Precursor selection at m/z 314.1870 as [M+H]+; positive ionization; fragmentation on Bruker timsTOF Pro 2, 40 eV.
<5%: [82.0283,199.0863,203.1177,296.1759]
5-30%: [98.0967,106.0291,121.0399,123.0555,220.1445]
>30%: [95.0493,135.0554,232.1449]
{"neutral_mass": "313.1790", "precursor_ion": "C18H24N3O2+", "fragments": "232.1449 C13H18N3O+, 220.1445 C12H18N3O+, 135.0554 C7H7N2O+, 98.0967 C6H12N+, 95.0493 C6H7O+", "formula": "C18H23N3O2", "rdbe": "9", "groups": "amide, pyridine, piperidine, furan", "smiles": "O=C(c1ccc(NCc2ccoc2C)nc1)N1CCC(C)CC1", "name": "N-[(2-methylfuran-3-yl)methyl]-5-(4-methylpiperidine-1-carbonyl)pyridin-2-amine"}
